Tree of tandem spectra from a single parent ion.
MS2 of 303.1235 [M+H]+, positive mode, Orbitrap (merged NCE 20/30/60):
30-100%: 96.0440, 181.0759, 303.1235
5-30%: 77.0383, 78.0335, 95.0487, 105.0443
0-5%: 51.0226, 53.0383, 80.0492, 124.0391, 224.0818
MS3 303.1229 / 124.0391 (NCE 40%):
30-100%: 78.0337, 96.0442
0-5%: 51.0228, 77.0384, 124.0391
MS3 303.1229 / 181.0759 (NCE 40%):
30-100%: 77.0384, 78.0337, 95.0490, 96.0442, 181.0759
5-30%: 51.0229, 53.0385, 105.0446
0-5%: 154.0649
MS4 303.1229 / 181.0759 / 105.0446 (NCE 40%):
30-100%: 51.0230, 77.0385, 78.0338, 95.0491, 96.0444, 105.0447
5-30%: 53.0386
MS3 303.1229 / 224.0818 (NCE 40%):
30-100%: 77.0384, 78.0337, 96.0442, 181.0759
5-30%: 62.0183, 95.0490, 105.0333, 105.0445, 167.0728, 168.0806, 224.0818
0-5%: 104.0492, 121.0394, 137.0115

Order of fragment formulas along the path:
C18H15N4O+, minus C6H6N2O gives C12H9N2+, minus C6H4 gives C6H5N2+
C18H15N4O+, minus C5H5N gives C13H10N3O+
Identify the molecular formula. C18H14N4O. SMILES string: O=C(NN=C(c1ccccc1)c1ccccn1)c1ccccn1.
